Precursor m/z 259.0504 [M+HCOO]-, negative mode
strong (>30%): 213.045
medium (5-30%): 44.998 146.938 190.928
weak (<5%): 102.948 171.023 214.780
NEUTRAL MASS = 214.0524
FORMULA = C7H10N4O2S
INSTRUMENT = Orbitrap ID-X
COLLISION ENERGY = 15% (normalized)
